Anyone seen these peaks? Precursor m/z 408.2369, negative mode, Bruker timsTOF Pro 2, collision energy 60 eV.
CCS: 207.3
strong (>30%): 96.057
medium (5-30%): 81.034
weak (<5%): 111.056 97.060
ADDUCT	[M+HCOO]-
NEUTRAL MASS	363.2383
FORMULA	C17H29N7O2
FRAGMENTS	111.056 C5H7N2O-; 96.057 C4H6N3-; 81.034 C5H5O-
GROUPS	urea; piperidine; piperazine
SMILES	C1CN(C(=O)N2CCCCC2)CCN1C(=O)NCCn1cnnc1CC
